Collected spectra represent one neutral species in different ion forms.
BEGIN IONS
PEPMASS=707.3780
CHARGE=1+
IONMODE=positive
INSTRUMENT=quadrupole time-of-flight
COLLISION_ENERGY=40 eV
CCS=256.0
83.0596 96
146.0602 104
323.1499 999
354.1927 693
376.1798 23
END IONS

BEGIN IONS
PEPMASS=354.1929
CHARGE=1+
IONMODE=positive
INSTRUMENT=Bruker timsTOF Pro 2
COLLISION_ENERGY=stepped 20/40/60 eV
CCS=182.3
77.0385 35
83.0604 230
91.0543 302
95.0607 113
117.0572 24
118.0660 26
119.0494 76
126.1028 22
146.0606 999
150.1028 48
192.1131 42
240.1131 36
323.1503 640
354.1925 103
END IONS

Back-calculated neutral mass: 353.1854 from 707.3780 as [2M+H]+; 353.1856 from 354.1929 as [M+H]+.
Question: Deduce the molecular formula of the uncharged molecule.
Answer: C19H23N5O2
Question: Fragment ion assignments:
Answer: from the [2M+H]+ precursor, 354.1927 C19H24N5O2+; 323.1499 C18H19N4O2+; 146.0602 C9H8NO+; 83.0596 C4H7N2+
Question: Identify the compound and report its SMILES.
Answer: COc1ccc(CNC2CCC(=O)N(C)C2c2nccn2C)cc1C#N
